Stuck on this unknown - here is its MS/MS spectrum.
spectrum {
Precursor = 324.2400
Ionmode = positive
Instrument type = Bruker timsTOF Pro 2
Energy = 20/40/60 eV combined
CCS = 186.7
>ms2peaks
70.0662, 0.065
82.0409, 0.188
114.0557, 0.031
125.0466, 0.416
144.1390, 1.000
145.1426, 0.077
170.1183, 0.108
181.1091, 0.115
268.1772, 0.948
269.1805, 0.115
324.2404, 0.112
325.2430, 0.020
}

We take [M+H]+, so the intact neutral weighs 324.2400 - 1.0073 = 323.2327 Da.
Of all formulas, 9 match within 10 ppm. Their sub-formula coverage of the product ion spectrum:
C13H30FN5O3 -1.7 ppm, 58%
C16H29N5O2 +1.9 ppm, 93%
C14H34N3O3P -3.3 ppm, 89%
C15H34ClN3O2 -3.8 ppm, 80%
C15H33NO6 +6.0 ppm, 63%
Most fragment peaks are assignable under C16H29N5O2, so it is kept (+1.9 ppm, RDBE 5).
Identify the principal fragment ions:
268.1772 C12H22N5O2+, loss of butene (C4H8)
181.1091 C8H13N4O+, loss of C8H17NO
170.1183 C9H16NO2+, loss of C7H14N4
144.1390 C8H18NO+, loss of C8H12N4O
125.0466 C4H5N4O+, loss of C12H25NO
114.0557 C5H8NO2+, loss of C11H22N4
82.0409 C3H4N3+, loss of C13H26N2O2
70.0662 C4H8N+, loss of C12H22N4O2; pyrrolinium (proline/pyrrolidine immonium)
Suggested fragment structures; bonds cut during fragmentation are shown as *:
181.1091 *C(=O)NCc1ncnn1C(C)(C)C
170.1183 *C(=O)N1CCC(OCC(C)C)C1
144.1390 *N1CCC(OCC(C)C)C1
125.0466 *C(=O)NCc1ncnn1*
Final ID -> CC(C)COC1CCN(C(=O)NCc2ncnn2C(C)(C)C)C1 | C16H29N5O2
